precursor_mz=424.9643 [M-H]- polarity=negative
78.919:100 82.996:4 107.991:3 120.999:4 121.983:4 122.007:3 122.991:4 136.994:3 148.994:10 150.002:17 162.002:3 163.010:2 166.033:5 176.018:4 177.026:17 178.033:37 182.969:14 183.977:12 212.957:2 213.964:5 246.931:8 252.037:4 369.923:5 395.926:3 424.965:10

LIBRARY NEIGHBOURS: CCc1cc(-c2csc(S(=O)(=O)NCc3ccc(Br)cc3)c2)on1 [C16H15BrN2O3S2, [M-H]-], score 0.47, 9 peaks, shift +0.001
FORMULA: C16H15BrN2O3S2
FRAGMENTS: 178.033 C9H8NOS-; 150.002 C7H4NOS-; 78.919 Br-
DIAGNOSTIC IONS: 78.919 = bromide
SMILES: CCc1cc(-c2csc(S(=O)(=O)Nc3ccc(C)cc3Br)c2)on1
INSTRUMENT: Orbitrap ID-X
COLLISION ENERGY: NCE 45%
